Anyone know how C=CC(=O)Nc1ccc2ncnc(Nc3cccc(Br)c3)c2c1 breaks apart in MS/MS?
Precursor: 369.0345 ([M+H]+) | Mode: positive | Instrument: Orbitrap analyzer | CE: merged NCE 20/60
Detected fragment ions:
mz & I \\
93.0574 & 0.05 \\
133.0636 & 0.07 \\
208.0873 & 0.07 \\
213.0776 & 0.04 \\
219.0796 & 0.06 \\
220.0874 & 0.09 \\
234.0907 & 0.09 \\
235.0983 & 0.36 \\
236.0822 & 0.49 \\
237.0902 & 0.08 \\
261.1138 & 0.35 \\
289.1091 & 0.46 \\
313.0089 & 0.30 \\
315.0245 & 0.11 \\
316.0086 & 0.09 \\
369.0345 & 1.00 \\
